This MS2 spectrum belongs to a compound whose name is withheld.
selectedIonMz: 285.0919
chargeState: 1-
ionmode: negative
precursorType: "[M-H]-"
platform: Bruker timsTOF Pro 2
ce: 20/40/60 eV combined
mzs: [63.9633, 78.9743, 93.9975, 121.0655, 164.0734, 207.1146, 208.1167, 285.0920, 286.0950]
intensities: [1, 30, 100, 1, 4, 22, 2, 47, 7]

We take [M-H]-, so the intact neutral weighs 285.0919 + 1.0073 = 286.0992 Da.
Mass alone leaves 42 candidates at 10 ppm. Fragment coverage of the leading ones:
C11H16FN4O2P -1.1 ppm, 94%
C12H18N2O4S +1.6 ppm, 94%
C9H19FN2O5S -2.4 ppm, 95%
C7H19ClN6O2S +4.6 ppm, 94%
Tie-break: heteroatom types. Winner C12H18N2O4S (+1.6 ppm, RDBE 5); runner-up C9H19FN2O5S needs more element kinds.
Diagnostic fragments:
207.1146 C11H15N2O2-, loss of CH2O2S
93.9975 CH4NO2S-, loss of C11H13NO2
78.9743 HNO2S-, loss of C12H16NO2
Correct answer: c1(COC)ccc(C(=O)NCCNS(C)(=O)=O)cc1 with formula C12H18N2O4S
